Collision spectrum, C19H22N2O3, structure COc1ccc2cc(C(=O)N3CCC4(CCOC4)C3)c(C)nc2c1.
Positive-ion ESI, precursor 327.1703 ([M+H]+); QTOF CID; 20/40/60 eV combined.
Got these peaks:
BIG PEAKS (over 30%): 172.076, 200.071, 327.172
MID-SIZE PEAKS (5 to 30%): 129.058, 141.058, 145.065, 157.053, 202.087
SMALL PEAKS (up to 5%): 102.047, 115.055, 131.073, 159.068
